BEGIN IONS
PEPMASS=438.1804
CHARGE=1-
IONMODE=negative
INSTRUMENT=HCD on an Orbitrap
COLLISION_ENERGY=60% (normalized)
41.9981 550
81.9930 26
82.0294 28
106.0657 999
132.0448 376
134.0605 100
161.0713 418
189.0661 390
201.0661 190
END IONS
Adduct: [M-H]-
Precursor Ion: C27H24N3O3-
Diagnostic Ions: 41.9981 = cyanate
Formula: C27H25N3O3
Rdbe: 17
Groups: amide, imide, urea, benzene ring
Smiles: Cc1cccc(N2C(=O)NC(CCC(=O)N3Cc4ccccc4-c4ccccc4C3)C2=O)c1
